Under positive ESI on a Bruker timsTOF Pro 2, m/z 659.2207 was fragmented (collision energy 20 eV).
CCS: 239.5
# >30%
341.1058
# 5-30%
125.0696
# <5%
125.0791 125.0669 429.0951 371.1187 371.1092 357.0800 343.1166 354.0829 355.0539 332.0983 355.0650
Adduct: [2M+Na]+
Neutral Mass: 318.1150
Formula: C15H18N4O2S
Precursor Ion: C30H36N8NaO4S2+
Smiles: CCNC(=O)CNC(=O)Nc1nc(Cc2ccccc2)cs1
